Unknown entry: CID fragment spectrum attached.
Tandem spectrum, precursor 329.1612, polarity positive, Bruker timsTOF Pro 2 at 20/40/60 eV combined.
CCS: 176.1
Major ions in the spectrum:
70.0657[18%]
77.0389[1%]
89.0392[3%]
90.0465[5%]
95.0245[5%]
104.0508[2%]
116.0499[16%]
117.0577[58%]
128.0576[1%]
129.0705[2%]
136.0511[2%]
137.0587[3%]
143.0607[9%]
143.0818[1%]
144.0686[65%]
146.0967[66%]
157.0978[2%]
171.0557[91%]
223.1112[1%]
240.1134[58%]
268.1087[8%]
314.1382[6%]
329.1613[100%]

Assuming [M+H]+, subtracting the adduct gives 329.1612 - 1.0073 = 328.1539 Da for the neutral.
10 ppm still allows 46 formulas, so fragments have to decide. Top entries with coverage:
C17H20N4O3 +1.2 ppm, 99%
C11H21N8O2P +4.3 ppm, 78%
C13H16N10O +9.4 ppm, 95%
No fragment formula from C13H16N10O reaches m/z 157.0978, yet C17H20N4O3 explains it as C7H13N2O2+.
The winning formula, C17H20N4O3, shows a +1.2 ppm deviation and RDBE 10.
Explained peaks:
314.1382 C16H18N4O3+, loss of a methyl radical (CH3)
268.1087 C15H14N3O2+, loss of C2H7NO
240.1134 C14H14N3O+, loss of C3H7NO2
171.0557 C10H7N2O+, loss of C7H14N2O2
144.0686 C9H8N2+, loss of C8H13N2O3
143.0607 C9H7N2+, loss of C8H14N2O3
70.0657 C4H8N+, loss of C13H13N3O3; pyrrolinium (proline/pyrrolidine immonium)
Proposed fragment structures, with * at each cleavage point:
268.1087 *C(=O)C1CCCN1C(=O)c1cncn1-c1ccccc1
240.1134 *C1CCCN1C(=O)c1cncn1-c1ccccc1
171.0557 *C(=O)c1cncn1-c1ccccc1
144.0686 *c1cncn1-c1ccccc1
Identity: N-methoxy-N-methyl-1-(1-phenyl-1H-imidazole-5-carbonyl)pyrrolidine-2-carboxamide, C17H20N4O3, structure CON(C)C(=O)C1CCCN1C(=O)c1cncn1-c1ccccc1.
